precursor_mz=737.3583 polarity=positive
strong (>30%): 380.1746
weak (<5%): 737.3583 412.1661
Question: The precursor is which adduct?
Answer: [2M+Na]+
Question: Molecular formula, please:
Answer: C20H24FN3O2
Question: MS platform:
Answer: Bruker timsTOF Pro 2
Question: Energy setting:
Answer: stepped 20/40/60 eV
Question: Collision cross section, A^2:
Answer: 273.8
